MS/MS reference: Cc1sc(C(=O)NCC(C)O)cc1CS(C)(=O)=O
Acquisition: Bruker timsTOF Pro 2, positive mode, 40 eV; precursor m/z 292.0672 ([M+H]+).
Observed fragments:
STRONG, >30%: 138.0137, 110.0191, 137.0063, 216.9997
MEDIUM, 5-30%: 109.0112
WEAK, <5%: 212.0743, 155.0163, 195.0717
CCS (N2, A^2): 167.7
